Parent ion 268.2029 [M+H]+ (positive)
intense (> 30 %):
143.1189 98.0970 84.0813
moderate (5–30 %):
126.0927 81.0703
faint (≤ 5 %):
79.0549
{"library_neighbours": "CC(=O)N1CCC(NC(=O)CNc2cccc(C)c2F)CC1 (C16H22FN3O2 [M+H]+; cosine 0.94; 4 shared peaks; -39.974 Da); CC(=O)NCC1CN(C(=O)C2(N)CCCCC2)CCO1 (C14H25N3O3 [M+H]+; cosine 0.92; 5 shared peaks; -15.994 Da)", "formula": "C14H25N3O2", "fragments": "143.1189 C7H15N2O+, 98.0970 C6H12N+, 84.0813 C5H10N+", "smiles": "CC(=O)NC1CCCN(C(=O)C2(N)CCCCC2)C1", "instrument": "Bruker timsTOF Pro 2", "collision_energy": "40 eV"}
